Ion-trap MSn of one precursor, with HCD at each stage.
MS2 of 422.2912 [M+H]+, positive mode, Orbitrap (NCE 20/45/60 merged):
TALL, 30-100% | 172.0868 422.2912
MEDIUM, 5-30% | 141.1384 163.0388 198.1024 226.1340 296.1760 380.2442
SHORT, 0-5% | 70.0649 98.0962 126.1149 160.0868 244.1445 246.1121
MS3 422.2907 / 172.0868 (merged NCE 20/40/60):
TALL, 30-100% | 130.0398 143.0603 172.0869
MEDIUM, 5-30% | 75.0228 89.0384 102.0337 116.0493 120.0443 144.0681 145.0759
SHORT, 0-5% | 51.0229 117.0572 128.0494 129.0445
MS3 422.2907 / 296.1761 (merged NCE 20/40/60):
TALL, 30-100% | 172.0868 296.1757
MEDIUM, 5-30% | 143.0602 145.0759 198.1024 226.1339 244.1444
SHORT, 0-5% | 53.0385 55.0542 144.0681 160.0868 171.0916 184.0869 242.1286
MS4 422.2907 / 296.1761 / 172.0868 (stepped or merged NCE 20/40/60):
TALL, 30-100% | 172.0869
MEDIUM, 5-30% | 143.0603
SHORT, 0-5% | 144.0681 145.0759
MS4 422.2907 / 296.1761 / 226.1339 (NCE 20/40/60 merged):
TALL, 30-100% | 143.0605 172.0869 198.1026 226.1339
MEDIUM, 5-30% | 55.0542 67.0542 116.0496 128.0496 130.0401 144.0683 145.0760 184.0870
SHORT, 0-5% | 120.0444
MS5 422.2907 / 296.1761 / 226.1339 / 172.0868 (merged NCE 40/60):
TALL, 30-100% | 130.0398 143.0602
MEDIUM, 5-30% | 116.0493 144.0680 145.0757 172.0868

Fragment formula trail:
C25H36N5O+, minus C15H26N2O gives C10H10N3+
C25H36N5O+, minus C7H14N2 gives C18H22N3O+, minus C8H12O gives C10H10N3+
C25H36N5O+, minus C7H14N2 gives C18H22N3O+, minus C4H6O gives C14H16N3+, minus C4H6 gives C10H10N3+
Based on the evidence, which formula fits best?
C25H35N5O
Assigned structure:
Cc1nnc(N2CCC(OCC#CCN3CCN(C(C)C)CC3)CC2)c2ccccc12
